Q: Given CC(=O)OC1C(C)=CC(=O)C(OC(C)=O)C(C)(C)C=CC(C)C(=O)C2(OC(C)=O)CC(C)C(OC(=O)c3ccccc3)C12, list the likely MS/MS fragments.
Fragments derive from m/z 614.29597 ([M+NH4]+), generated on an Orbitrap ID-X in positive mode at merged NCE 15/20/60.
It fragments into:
(105.03332;19) C7H5O+, (251.17962;17), (267.17463;16), (285.18539;100), (295.16983;43), (313.18044;29), (355.19077;32) C22H27O4+, (477.22706;16) C29H33O6+
